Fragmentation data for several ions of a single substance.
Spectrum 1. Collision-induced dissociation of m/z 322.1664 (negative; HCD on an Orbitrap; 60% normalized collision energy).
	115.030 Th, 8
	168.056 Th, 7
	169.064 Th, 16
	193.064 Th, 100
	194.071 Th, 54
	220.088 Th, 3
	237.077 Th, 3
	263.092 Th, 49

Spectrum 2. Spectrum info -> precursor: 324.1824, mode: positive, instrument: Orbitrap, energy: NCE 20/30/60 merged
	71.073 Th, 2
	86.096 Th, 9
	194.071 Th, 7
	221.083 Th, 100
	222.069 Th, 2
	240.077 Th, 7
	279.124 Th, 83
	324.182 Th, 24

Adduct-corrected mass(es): 323.1737 from 322.1664 as [M-H]-, 323.1751 from 324.1824 as [M+H]+.
formula: C18H21N5O
fragments: from the [M+H]+ precursor, 279.124 C16H15N4O+; 221.083 C13H9N4+; 194.071 C12H8N3+; 86.096 C5H12N+
smiles: CC(CN(C)C)NC(=O)c1cccc2[nH]c(-c3ccncc3)nc12
